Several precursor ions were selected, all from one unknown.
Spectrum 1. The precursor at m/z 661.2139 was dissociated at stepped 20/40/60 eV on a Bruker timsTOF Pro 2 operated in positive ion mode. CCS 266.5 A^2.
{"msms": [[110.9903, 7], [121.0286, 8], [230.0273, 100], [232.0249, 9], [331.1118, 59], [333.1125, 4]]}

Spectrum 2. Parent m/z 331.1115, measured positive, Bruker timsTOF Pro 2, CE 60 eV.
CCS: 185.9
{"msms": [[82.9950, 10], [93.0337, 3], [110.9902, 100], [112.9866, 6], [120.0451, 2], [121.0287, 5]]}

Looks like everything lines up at 330.1033 from 661.2139 as [2M+H]+, 330.1042 from 331.1115 as [M+H]+ neutral.
Q: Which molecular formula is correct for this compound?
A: C17H18N2O3S
Q: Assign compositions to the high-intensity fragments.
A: from the [M+H]+ precursor, 110.9902 C5H3OS+; 82.9950 C4H3S+
Q: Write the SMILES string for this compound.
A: O=C(Nc1ccc(C(=O)NC2CCOCC2)cc1)c1ccsc1
Q: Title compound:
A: N-{4-[(oxan-4-yl)carbamoyl]phenyl}thiophene-3-carboxamide
